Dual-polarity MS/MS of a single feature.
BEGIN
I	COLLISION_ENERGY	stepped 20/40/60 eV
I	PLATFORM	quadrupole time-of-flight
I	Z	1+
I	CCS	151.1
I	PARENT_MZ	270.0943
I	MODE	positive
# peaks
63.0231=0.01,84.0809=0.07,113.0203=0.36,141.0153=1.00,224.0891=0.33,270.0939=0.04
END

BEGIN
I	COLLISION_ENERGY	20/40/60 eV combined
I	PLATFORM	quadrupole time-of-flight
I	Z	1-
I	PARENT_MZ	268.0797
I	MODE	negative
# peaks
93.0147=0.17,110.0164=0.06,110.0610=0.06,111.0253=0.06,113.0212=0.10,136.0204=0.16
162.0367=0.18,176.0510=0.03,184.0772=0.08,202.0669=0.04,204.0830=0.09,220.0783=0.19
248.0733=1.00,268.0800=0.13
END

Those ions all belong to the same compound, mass 269.0870 from 270.0943 as [M+H]+; 269.0870 from 268.0797 as [M-H]-.
formula: C13H13F2NO3
fragments: from the [M-H]- precursor, 248.0733 C13H11FNO3-; 220.0783 C12H11FNO2-; 136.0204 C7H3FNO-; 113.0212 C6H3F2-; 93.0147 C6H2F-
smiles: CC1(C(=O)O)CCCN1C(=O)c1ccc(F)cc1F
name: 1-(2,4-difluorobenzoyl)-2-methylpyrrolidine-2-carboxylic acid
